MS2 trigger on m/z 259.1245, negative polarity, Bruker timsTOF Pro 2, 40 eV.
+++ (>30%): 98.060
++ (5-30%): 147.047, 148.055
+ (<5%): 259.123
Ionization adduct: [M-H]-. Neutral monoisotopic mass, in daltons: 260.1325. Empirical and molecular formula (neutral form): C15H17FN2O. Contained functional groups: amide, benzene ring, indole, aryl fluoride. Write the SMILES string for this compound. N(CCc1c[nH]c2cc(F)ccc12)C(=O)C1CC1C.
